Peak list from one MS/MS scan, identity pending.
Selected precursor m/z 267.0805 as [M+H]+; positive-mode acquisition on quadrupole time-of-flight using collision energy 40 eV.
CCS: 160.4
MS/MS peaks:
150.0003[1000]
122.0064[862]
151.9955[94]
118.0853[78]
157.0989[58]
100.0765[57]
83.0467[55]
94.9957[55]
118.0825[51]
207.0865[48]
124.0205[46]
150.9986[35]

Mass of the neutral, [M+H]+ basis: 267.0805 - 1.0073 = 266.0732 Da
32 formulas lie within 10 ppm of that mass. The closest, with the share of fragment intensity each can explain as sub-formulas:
C12H12ClFN4 -0.9 ppm, 81%
C12H14N2O3S +2.7 ppm, 93%
C9H13ClF2N4O -5.2 ppm, 86%
C10H11FN6S -6.7 ppm, 83%
C9H12F2N2O5 +6.7 ppm, 85%
Preferred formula C12H14N2O3S -- +2.7 ppm, RDBE 7, strongest fragment support.
Candidate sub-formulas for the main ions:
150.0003 C7H4NOS+, loss of C5H11NO2
122.0064 C6H4NS+, loss of C6H11NO3
118.0853 C5H12NO2+, loss of C7H3NOS
100.0765 C5H10NO+, loss of C7H5NO2S
What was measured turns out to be O=C(NCC1COCC1O)c1cc2sccc2[nH]1, i.e. C12H14N2O3S.
